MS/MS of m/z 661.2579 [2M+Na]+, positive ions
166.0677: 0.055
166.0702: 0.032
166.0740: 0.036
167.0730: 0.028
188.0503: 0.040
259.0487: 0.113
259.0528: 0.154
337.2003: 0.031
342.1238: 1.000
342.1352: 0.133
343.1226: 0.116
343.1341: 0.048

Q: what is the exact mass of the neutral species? 319.1354. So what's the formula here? C16H21N3O2S. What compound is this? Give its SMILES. C(C)(C)c1cc(NC(=O)CN2CCCC2c2cccs2)on1. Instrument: Bruker timsTOF Pro 2. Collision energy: stepped 20/40/60 eV. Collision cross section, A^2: 262.0.
